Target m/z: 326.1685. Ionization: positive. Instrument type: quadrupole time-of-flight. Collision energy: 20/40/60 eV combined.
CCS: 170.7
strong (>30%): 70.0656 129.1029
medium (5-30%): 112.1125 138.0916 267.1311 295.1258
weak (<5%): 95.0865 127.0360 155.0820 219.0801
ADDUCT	[M+H]+
FORMULA	C16H21F2N3O2
SMILES	CNC(=O)C1CCCN1C(=O)NCC(C)c1ccc(F)c(F)c1
